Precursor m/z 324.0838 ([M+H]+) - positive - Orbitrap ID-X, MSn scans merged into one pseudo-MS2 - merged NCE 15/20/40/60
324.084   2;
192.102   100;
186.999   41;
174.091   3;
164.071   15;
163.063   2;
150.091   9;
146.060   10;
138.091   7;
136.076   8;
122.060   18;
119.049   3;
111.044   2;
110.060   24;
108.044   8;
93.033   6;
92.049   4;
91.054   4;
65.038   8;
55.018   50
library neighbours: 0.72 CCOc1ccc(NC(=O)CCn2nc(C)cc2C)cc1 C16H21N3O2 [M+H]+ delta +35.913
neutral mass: 323.0762
formula: C14H17N3O2S2
fragments: 192.102 C11H14NO2+; 186.999 C6H7N2OS2+; 164.071 C9H10NO2+; 150.091 C9H12NO+; 146.060 C9H8NO+; 122.060 C7H8NO+; 110.060 C6H8NO+; 55.018 C3H3O+
smiles: N(C(=O)CCSc1nnc(C)s1)c1ccc(OCC)cc1
